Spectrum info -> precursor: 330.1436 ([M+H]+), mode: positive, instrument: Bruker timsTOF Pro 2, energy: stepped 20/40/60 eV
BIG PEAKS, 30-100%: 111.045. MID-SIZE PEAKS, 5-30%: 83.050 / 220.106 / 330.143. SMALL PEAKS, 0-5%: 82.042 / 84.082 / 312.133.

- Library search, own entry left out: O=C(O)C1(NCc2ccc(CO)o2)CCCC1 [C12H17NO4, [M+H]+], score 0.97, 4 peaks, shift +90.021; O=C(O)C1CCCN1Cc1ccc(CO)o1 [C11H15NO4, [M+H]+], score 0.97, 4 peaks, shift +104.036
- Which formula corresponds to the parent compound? C15H18F3N3O2
- Groups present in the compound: alcohol; tertiary amine; piperidine; furan; pyrazole; trifluoromethyl
- Annotation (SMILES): OCc1ccc(CN2CCC(n3ccc(C(F)(F)F)n3)CC2)o1
